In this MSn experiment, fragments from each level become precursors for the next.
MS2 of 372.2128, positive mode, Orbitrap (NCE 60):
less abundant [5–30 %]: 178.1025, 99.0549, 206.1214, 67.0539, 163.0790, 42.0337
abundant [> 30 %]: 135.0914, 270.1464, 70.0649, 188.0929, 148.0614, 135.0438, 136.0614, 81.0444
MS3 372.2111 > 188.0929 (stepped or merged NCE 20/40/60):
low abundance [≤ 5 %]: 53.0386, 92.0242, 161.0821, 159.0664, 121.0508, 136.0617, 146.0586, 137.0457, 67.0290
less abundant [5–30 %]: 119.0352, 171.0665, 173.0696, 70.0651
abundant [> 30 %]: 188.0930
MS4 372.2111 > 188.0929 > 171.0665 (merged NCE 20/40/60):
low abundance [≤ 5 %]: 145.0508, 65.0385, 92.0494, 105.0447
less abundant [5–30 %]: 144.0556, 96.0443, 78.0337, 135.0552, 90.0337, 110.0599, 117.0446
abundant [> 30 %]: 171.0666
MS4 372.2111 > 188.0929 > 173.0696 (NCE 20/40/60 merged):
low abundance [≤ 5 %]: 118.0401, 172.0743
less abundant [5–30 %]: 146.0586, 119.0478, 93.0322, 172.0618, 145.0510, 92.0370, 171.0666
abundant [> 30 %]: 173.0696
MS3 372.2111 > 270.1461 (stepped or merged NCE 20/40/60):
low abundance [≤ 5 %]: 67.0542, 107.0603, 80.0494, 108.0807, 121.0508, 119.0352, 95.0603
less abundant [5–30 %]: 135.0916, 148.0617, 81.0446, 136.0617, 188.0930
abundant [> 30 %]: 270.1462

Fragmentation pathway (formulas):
C18H26N7O2+ -(C9H16N2O2)-> C9H10N5+ -(H3N)-> C9H7N4+
C18H26N7O2+ -(C9H16N2O2)-> C9H10N5+ -(CH3)-> C8H7N5+
C18H26N7O2+ -(C5H10O2)-> C13H16N7+
{"adduct": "[M+H]+", "formula": "C18H25N7O2", "smiles": "N1(c2ncnc3c2ncn3CC(C)(CO)CO)CCCC(c2ccn[nH]2)C1"}
